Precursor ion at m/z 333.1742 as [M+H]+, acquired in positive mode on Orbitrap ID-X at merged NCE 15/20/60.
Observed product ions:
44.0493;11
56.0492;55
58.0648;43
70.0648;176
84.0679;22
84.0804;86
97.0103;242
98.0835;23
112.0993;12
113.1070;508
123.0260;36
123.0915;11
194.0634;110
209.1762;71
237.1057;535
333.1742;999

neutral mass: 332.1671
formula: C17H24N4OS
rdbe: 8
groups: amide, tertiary amine, piperazine, thiophene, pyrazole
smiles: Cc1cc(C)n(CCN2CCN(C(=O)Cc3cccs3)CC2)n1
